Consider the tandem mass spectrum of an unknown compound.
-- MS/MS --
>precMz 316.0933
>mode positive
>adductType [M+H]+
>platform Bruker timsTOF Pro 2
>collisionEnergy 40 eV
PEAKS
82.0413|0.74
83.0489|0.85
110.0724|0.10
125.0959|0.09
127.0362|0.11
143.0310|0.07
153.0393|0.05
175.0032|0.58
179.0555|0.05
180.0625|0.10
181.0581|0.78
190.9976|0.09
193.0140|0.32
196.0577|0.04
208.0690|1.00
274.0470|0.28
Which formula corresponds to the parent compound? C13H15F2N3O2S. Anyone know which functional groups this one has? aniline nitrogen; sulfonamide; benzene ring; pyrazole; aryl fluoride. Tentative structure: Cc1cc(F)c(S(=O)(=O)Nc2ccn(C(C)C)n2)cc1F. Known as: 2,5-difluoro-4-methyl-N-[1-(propan-2-yl)-1H-pyrazol-3-yl]benzene-1-sulfonamide.
